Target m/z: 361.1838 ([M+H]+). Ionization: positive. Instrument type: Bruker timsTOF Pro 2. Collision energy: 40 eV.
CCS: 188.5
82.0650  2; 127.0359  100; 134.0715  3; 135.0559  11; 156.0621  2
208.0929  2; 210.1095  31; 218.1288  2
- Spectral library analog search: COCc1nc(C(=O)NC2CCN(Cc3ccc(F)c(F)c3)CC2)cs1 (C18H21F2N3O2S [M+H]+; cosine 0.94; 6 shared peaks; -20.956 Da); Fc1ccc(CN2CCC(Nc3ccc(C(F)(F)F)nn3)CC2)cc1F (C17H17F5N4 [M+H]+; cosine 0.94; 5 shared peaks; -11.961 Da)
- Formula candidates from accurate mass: C19H22F2N4O (+1.0 ppm), C12H29ClN4O6 (-2.9 ppm), C17H27F2N2O2P (-3.6 ppm), C9H23F3N10S (-4.1 ppm), C13H29FN2O6S (+9.7 ppm); 62 CHNOPSFCl formulas within 10 ppm
- Formula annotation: C19H22F2N4O
- Propose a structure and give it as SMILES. O=C(NC1CCN(Cc2ccc(F)c(F)c2)CC1)c1cc(C2CC2)[nH]n1
